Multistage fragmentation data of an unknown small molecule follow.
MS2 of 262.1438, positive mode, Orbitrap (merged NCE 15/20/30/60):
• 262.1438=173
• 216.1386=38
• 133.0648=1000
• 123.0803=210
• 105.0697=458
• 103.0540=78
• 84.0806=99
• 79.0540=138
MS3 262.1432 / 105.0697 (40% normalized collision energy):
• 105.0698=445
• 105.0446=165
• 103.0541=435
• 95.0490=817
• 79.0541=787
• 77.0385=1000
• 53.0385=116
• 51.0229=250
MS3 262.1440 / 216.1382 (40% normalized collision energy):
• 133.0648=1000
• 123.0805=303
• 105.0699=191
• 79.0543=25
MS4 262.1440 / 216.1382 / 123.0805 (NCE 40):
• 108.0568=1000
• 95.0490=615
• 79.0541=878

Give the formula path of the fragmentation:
C15H20NO3+, minus C7H11NO3 gives C8H9+
C15H20NO3+, minus CH2O2 gives C14H18NO+
adduct: [M+H]+
formula: C15H19NO3
smiles: Cc1cc(C)cc(C(=O)N2CCCCC2C(=O)O)c1
name: 1-(3,5-DIMETHYLBENZOYL)PIPERIDINE-2-CARBOXYLIC ACID
